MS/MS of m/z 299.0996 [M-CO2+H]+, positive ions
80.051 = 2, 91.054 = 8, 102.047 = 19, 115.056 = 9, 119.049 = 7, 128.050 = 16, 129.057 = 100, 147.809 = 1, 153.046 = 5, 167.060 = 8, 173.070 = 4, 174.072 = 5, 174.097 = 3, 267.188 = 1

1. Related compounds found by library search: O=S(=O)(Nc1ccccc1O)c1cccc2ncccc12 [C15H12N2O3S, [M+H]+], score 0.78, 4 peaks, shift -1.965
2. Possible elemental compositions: C18H12F2N2O3 (+1.6 ppm), C15H19ClF4S (-3.1 ppm), C16H9F3N6 (-5.6 ppm), C16H11F5N2O (+8.8 ppm); 103 CHNOPSFCl formulas within 10 ppm
3. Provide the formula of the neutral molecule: C18H12F2N2O3
4. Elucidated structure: C(=O)(NC(C(=O)O)c1ccc(F)cc1F)c1ccc2ncccc2c1
5. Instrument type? Bruker timsTOF Pro 2
6. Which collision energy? 60 eV
7. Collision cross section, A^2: 175.6
